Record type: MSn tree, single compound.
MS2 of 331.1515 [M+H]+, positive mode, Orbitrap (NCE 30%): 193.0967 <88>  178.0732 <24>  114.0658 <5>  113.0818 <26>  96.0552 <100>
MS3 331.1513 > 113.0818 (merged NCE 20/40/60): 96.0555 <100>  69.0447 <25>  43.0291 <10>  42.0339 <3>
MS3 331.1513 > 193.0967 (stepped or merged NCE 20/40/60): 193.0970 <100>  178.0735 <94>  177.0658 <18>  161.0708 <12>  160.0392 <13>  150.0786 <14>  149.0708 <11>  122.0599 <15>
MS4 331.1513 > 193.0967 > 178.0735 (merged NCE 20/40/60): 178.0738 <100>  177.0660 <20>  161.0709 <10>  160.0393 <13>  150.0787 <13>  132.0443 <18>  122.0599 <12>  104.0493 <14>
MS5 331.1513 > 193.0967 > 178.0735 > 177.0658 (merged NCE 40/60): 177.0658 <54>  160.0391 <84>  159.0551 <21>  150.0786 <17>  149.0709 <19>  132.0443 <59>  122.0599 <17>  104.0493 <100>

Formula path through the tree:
C15H19N6O3+ -(C11H10N2O3)-> C4H9N4+
C15H19N6O3+ -(C5H6N4O)-> C10H13N2O2+ -(CH3)-> C9H10N2O2+ -(H)-> C9H9N2O2+
Formula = C15H18N6O3
Smiles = COc1cc2c(cc1NC(=O)NCc1cnn(C)n1)NC(=O)CC2
